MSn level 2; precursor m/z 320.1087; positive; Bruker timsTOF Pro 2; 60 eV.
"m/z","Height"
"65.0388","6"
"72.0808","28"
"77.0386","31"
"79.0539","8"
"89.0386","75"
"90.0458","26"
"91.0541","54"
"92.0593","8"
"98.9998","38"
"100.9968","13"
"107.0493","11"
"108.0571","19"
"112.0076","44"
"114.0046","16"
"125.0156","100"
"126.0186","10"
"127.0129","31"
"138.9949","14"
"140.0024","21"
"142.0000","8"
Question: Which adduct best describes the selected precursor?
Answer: [M+H]+
Question: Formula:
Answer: C14H22ClNO3S
Question: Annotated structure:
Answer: CCCN(CCC)S(=O)(=O)c1cc(Cl)c(C)cc1OC
Question: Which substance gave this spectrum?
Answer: 5-chloro-2-methoxy-4-methyl-N,N-dipropylbenzene-1-sulfonamide
